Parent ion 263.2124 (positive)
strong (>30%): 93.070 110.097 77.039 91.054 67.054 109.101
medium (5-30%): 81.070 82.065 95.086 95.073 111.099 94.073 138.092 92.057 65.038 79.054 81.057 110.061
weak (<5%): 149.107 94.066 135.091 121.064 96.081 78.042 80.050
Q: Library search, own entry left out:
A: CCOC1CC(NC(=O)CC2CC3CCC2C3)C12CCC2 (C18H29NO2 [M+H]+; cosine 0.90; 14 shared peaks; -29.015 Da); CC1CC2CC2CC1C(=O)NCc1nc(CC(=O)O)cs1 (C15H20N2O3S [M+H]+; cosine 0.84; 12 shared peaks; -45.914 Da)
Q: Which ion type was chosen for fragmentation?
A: [M+H]+
Q: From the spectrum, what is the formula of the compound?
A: C16H26N2O
Q: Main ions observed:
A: 110.097 C7H12N+; 93.070 C7H9+; 91.054 C7H7+; 77.039 C6H5+; 67.054 C5H7+
Q: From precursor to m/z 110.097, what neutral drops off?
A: C9H15NO
Q: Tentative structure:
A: C1CCC12CC(N)(C(=O)NC1CC3CCCCC31)C2
Q: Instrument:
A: Bruker timsTOF Pro 2
Q: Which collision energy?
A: 40 eV
Q: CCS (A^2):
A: 170.1
